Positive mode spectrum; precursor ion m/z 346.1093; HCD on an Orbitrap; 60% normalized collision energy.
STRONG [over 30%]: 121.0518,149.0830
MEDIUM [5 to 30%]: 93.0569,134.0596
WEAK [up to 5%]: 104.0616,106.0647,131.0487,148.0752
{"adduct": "[M+H]+", "formula": "C18H19NO4S", "smiles": "O=S(=O)(Nc1cccc2c1OCCC2)c1ccc2c(c1)CCCO2"}
